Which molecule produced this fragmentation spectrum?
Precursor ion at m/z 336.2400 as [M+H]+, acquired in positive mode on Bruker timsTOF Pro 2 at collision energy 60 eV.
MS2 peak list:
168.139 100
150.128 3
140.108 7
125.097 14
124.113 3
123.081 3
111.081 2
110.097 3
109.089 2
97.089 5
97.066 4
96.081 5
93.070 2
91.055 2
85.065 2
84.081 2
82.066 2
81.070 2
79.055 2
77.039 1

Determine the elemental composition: C17H29N5O2
Enter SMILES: C1CCC2(CCCN(Cc3nnnn3CC3CCOCC3)C2)OC1
Which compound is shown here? 8-({1-[(oxan-4-yl)methyl]-1H-1,2,3,4-tetrazol-5-yl}methyl)-1-oxa-8-azaspiro[5.5]undecane
